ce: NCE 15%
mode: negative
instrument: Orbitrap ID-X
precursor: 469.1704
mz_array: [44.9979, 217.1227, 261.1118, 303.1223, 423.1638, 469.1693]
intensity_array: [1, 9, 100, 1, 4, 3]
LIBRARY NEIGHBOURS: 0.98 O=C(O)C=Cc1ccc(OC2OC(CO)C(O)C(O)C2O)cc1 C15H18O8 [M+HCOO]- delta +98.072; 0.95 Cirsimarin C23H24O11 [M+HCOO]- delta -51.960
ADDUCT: [M+HCOO]-
FORMULA: C21H28O9
FRAGMENTS: 423.1638 C21H27O9-; 261.1118 C15H17O4-; 217.1227 C14H17O2-
NEUTRAL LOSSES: CH2O2 (formic acid from the adduct) to 423.1638
CLASS: Terpene lactones
NP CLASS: Terpenoids / Sesquiterpenoids / Germacrane sesquiterpenoids
GROUPS: ester; lactone; alcohol; glycoside
NAME: Ainsliaside B
SMILES: C=C1C(=O)OC2C=C(C)CCC=C(C(=O)OC3OC(CO)C(O)C(O)C3O)CCC12
MAIN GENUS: Taraxacum
